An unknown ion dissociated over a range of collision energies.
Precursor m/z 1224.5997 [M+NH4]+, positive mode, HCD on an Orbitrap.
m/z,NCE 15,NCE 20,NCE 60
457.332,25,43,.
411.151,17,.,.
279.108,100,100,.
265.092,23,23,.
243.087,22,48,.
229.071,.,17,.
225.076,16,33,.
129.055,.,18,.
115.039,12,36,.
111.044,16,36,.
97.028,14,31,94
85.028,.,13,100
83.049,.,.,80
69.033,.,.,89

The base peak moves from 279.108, C11H19O8+, at the lowest energy to 85.028, C4H5O2+, at the highest.
{"fragments": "411.151 C16H27O12+, 279.108 C11H19O8+, 265.092 C10H17O8+, 243.087 C11H15O6+, 229.071 C10H13O6+, 129.055 C6H9O3+, 115.039 C5H7O3+, 97.028 C5H5O2+", "formula": "C57H90O27", "smiles": "CC1OC(OC2C(OC(=O)C34CCC(C)(C)CC3C3=CCC5C6(C)CC(O)C(OC7OC(CO)C(O)C(O)C7OC7OCC(O)C(O)C7O)C(C)(C(=O)O)C6CCC5(C)C3(C)CC4)OCC(O)C2O)C(O)C(O)C1OC1OCC(O)C(O)C1O"}
